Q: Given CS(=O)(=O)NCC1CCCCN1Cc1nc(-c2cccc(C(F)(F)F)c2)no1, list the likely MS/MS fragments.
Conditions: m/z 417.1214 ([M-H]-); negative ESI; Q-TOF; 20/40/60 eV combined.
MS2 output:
over 30% | 417.120 [C17H20F3N4O3S-]	78.986 [CH3O2S-]	191.086 [C7H15N2O2S-]
5 to 30% | 203.084	63.964 [O2S-]	339.146 [C16H18F3N4O-]	226.037
up to 5% | 226.034	93.997 [CH4NO2S-]	168.112 [C8H14N3O-]	91.981 [CH2NO2S-]	246.094
CCS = 198.8
